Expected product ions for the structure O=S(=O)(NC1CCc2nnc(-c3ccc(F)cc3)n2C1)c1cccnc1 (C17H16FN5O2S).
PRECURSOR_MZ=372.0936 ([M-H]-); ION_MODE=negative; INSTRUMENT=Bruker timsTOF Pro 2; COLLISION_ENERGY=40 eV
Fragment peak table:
78.0354 ... 7 C5H4N-, 93.0464 ... 23, 141.9972 ... 19 C5H4NO2S-, 157.0079 ... 100 C5H5N2O2S-, 175.0553 ... 2, 176.0632 ... 12 C9H7FN3-, 214.0789 ... 2 C12H9FN3-, 372.0939 ... 10 C17H15FN5O2S-
Ion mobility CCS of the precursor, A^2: 184.8
